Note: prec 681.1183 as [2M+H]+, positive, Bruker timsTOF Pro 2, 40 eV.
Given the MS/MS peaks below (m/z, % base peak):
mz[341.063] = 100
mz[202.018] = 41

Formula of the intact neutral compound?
C14H16N2O4S2
Give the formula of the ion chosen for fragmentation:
C28H33N4O8S4+
Identified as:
N,5-dimethyl-4-{4H,5H,6H,7H-thieno[3,2-c]pyridine-5-carbonyl}furan-2-sulfonamide
Structure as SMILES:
CNS(=O)(=O)c1cc(C(=O)N2CCc3sccc3C2)c(C)o1
